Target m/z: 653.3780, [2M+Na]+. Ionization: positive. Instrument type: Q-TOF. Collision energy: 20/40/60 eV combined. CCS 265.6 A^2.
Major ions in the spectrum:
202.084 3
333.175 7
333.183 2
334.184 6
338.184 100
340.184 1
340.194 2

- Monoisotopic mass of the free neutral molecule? 315.1947
- what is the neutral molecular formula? C18H25N3O2
- Annotate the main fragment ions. 338.184 C18H25N3NaO2+
- RDBE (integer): 8
- Identify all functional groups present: amide, methoxy, benzene ring, pyrazole
- Substance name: (2R)-2-methoxy-N-methyl-N-{[1-methyl-3-(propan-2-yl)-1H-pyrazol-4-yl]methyl}-2-phenylacetamide
- Give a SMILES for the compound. COC(C(=O)N(C)Cc1cn(C)nc1C(C)C)c1ccccc1
